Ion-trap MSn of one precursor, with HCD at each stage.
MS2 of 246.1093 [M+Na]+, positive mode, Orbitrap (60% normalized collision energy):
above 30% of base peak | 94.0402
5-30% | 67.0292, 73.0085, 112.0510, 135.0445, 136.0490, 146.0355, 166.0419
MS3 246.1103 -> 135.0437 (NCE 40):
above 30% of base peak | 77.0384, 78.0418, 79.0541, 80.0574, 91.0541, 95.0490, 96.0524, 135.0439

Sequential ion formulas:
C12H17NNaO3+ -(C4H10NNaO)-> C8H7O2+
Which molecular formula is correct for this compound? C12H17NO3
Elucidated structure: O=C(O)C1CC=CCC1C(=O)N1CCCC1
